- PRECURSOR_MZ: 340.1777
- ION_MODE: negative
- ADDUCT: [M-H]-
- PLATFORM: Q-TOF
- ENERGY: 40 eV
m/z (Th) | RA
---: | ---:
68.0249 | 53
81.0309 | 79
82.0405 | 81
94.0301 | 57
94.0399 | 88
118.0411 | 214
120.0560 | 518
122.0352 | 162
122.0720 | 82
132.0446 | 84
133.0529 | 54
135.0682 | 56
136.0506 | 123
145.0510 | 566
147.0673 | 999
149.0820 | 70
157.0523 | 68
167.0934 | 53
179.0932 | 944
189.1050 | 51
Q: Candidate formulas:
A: C18H23N5O2 (-0.6 ppm), C15H32FNO2S2 (-2.6 ppm), C18H28FNO2S (+7.3 ppm), C14H29ClFN3O3 (-9.3 ppm); 29 CHNOPSFCl formulas within 10 ppm
Q: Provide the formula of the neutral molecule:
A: C18H23N5O2
Q: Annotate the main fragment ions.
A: 179.0932 C8H11N4O-, 147.0673 C7H7N4-, 145.0510 C7H5N4-
Q: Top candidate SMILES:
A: COC1CC(c2ncn[nH]2)N(CC(=O)N2CCc3ccccc3C2)C1
